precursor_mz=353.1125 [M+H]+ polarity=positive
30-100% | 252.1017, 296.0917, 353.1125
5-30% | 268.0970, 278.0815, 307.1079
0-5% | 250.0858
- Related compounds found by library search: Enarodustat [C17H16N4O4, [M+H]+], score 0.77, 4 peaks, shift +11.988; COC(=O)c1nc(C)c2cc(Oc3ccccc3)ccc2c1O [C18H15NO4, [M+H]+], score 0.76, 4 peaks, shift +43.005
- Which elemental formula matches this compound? C19H16N2O5
- Main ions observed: 307.1079 C18H15N2O3+, 278.0815 C17H12NO3+, 252.1017 C16H14NO2+
- Can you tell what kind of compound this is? Organic acids and derivatives > Carboxylic acids and derivatives > Amino acids, peptides, and analogues
- Please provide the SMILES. Cc1nc(C(=O)NCC(=O)O)c(O)c2ccc(Oc3ccccc3)cc12
- Common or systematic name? Roxadustat
- MS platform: Orbitrap ID-X
- Which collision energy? NCE 20%
